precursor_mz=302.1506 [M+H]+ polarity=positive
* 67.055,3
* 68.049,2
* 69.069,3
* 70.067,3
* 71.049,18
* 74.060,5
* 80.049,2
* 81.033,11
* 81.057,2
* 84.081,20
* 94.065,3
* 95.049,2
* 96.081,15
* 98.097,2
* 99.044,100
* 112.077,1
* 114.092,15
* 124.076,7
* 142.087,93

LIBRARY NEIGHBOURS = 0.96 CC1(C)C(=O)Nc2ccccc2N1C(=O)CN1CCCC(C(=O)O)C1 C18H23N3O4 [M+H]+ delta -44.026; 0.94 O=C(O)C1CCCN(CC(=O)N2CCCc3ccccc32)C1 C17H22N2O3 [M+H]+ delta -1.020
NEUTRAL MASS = 301.1426
FORMULA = C16H19N3O3
SMILES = Cc1ccc(-c2noc(CN3CCCC(C(=O)O)C3)n2)cc1
INSTRUMENT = Bruker timsTOF Pro 2
COLLISION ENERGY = 60 eV
CCS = 176.4
